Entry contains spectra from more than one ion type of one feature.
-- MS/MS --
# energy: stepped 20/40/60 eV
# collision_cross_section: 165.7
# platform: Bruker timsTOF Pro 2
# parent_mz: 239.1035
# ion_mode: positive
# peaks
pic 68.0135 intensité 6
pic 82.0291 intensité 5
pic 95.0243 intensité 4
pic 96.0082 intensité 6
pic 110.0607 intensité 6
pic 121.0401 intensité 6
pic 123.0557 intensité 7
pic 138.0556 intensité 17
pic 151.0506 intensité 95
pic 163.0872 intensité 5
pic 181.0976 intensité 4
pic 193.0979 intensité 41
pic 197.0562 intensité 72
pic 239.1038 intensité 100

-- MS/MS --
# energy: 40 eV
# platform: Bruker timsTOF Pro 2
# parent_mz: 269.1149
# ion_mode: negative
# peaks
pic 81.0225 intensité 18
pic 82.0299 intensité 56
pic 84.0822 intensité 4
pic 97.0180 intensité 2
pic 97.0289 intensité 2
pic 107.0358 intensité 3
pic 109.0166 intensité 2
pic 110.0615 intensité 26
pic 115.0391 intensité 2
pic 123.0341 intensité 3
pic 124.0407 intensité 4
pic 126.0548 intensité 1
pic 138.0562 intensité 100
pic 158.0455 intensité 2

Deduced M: 270.1224 from 239.1035 as [M+H-CH3OH]+, 270.1222 from 269.1149 as [M-H]-.
- What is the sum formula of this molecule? C12H18N2O5
- Interpreted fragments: from the [M+H-CH3OH]+ precursor, 197.0562 C8H9N2O4+; 193.0979 C10H13N2O2+; 151.0506 C7H7N2O2+; 138.0556 C7H8NO2+; 123.0557 C6H7N2O+
- 2D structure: COCCC(NC(=O)c1cc(C(C)C)no1)C(=O)O
